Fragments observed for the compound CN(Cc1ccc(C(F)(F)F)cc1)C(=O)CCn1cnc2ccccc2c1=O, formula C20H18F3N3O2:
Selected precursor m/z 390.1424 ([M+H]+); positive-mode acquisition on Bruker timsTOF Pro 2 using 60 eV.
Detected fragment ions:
msms = [(159.0424, 100), (109.0453, 10), (147.0560, 8), (153.0518, 3), (133.0454, 3), (173.0576, 2)]
CCS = 176.8
